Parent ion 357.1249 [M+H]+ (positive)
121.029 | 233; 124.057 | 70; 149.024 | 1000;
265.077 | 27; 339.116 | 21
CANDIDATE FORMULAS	C19H17FN2O4 (+1.1 ppm), C11H18F6N2O4 (+1.5 ppm), C15H23ClF2O5 (-7.3 ppm), C12H26ClN4O2PS (-7.4 ppm); 102 CHNOPSFCl formulas within 10 ppm
FORMULA	C19H17FN2O4
FRAGMENTS	124.057 C7H7FN+, 121.029 C7H5O2+
SMILES	C1CN(c2ccccc2F)C(=O)C1N(C)C(=O)c1cccc(C(=O)O)c1
INSTRUMENT	Bruker timsTOF Pro 2
COLLISION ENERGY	40 eV
CCS	185.2
